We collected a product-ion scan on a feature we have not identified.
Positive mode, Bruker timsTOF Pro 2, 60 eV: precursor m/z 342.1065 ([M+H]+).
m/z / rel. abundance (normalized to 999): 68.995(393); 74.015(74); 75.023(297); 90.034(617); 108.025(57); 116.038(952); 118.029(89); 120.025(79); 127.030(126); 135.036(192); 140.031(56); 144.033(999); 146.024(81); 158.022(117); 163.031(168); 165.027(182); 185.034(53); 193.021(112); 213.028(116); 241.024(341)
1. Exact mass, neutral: 341.0987
2. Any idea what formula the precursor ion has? C15H15F3N3O3+
3. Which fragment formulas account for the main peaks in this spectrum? 241.024 C10H4F3N2O2+; 213.028 C9H4F3N2O+; 127.030 C8H3N2+; 75.023 C6H3+; 68.995 CF3+
4. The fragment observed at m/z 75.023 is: C6H3+
5. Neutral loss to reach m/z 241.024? C5H11NO
6. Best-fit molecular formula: C15H14F3N3O3
7. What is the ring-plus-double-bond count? 9
8. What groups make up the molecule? amide, alcohol, benzene ring, piperidine, trifluoromethyl
9. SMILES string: O=C(c1ccc(-c2noc(C(F)(F)F)n2)cc1)N1CCCC(O)C1
10. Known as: 1-{4-[5-(trifluoromethyl)-1,2,4-oxadiazol-3-yl]benzoyl}piperidin-3-ol
